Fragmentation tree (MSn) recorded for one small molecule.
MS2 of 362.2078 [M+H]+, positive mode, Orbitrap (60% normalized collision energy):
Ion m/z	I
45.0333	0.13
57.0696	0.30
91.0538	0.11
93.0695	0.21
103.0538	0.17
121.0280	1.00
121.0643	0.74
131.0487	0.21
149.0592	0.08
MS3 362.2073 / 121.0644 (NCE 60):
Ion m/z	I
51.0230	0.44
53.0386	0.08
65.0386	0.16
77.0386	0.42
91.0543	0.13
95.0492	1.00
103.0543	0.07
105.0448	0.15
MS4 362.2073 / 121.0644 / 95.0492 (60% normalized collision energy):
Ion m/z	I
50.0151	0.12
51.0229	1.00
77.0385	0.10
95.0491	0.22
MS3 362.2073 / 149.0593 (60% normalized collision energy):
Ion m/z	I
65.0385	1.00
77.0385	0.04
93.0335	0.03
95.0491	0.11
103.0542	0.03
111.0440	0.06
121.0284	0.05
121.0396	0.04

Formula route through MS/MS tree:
C19H28N3O4+, minus C11H19N3O3 gives C8H9O+, minus C2H2 gives C6H7O+
C19H28N3O4+, minus C10H19N3O2 gives C9H9O2+
Formula: C19H27N3O4
Smiles: CCOc1ccccc1C(=O)N(C)Cc1nc(C(C)OCC(C)C)no1
